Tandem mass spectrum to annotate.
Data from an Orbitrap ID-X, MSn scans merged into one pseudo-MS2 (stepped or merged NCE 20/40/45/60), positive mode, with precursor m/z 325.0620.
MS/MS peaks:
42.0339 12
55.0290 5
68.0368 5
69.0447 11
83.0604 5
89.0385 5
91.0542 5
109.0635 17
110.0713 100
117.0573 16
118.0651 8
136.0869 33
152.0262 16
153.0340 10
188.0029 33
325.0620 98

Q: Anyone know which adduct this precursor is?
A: [M+H]+
Q: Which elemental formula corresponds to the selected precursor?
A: C14H15Cl2N4O+
Q: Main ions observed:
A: 188.0029 C8H8Cl2N+, 152.0262 C8H7ClN+, 136.0869 C7H10N3+, 110.0713 C5H8N3+, 109.0635 C5H7N3+
Q: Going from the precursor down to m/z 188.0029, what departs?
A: C6H7N3O
Q: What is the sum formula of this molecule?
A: C14H14Cl2N4O
Q: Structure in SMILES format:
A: CC(C(=O)Nc1cc(Cl)ccc1Cl)N1CCn2ccnc21
